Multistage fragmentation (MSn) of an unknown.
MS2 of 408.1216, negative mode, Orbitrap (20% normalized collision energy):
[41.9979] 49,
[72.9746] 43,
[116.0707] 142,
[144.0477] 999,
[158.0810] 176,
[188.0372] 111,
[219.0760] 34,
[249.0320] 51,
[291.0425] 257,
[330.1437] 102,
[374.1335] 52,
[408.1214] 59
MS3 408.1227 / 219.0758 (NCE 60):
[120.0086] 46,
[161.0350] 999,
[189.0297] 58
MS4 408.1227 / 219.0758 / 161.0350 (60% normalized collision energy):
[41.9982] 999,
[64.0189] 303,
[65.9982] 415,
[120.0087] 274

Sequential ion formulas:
C18H22N3O6S-, minus C7H11NO3S gives C11H11N2O3-, minus C3H6O gives C8H5N2O2-
Question: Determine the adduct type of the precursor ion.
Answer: [M-H]-
Question: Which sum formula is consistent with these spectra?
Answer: C18H23N3O6S
Question: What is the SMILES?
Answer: COc1cc2[nH]c(CSCC(=O)NC(C(=O)O)C(C)C)nc(=O)c2cc1OC
Question: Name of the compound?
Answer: rac-(2S)-2-[[2-[(6,7-dimethoxy-4-oxo-3H-quinazolin-2-yl)methylsulfanyl]acetyl]amino]-3-methyl-butanoic acid
